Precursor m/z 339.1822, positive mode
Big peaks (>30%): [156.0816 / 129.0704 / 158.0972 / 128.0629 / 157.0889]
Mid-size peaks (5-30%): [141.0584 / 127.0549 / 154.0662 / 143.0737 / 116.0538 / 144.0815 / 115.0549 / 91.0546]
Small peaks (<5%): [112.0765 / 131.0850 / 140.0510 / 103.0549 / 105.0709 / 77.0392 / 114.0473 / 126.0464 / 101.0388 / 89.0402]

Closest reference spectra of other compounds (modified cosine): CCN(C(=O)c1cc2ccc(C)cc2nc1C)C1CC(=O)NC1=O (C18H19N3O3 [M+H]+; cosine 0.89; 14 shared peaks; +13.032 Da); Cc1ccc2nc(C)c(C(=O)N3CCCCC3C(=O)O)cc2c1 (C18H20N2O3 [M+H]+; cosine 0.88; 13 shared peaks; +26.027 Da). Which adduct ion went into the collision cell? [M+H]+. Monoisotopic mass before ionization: 338.1743. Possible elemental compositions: C16H23FN4O3 (-1.5 ppm), C19H22N4O2 (+1.9 ppm), C13H27ClN4O4 (+8.4 ppm), C19H27FO2S (+9.9 ppm); 39 CHNOPSFCl formulas within 10 ppm. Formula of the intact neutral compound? C19H22N4O2. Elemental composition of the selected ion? C19H23N4O2+. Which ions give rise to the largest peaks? 158.0972 C11H12N+; 157.0889 C11H11N+; 156.0816 C11H10N+. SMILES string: Cc1ccc2ncc(CN3CC(C)OC(c4nnc(C)o4)C3)cc2c1. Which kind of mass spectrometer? Bruker timsTOF Pro 2. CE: 60 eV. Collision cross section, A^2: 180.8.
